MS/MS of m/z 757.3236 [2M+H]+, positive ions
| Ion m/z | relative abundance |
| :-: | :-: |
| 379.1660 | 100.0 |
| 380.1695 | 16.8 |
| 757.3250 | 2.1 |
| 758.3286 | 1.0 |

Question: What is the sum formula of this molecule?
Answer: C22H22N2O4
Question: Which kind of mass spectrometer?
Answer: Bruker timsTOF Pro 2
Question: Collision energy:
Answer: 20 eV
Question: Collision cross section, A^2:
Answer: 271.4
